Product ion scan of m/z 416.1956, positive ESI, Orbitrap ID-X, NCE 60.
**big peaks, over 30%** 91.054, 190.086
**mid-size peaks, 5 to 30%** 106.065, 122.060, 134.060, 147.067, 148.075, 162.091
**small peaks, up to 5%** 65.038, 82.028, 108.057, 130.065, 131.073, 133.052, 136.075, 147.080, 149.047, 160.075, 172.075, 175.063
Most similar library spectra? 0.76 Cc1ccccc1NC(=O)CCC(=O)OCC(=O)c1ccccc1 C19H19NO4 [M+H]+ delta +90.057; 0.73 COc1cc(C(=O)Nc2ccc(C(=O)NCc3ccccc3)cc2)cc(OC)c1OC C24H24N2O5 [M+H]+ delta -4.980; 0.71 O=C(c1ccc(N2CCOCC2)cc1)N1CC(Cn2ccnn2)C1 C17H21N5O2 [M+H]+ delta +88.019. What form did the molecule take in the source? [M+H]+. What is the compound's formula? C25H25N3O3. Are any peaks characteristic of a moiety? 91.054 = benzyl/tropylium. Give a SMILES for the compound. COc1ccc(N2CC(NC(=O)N(Cc3ccccc3)c3ccccc3)CC2=O)cc1.
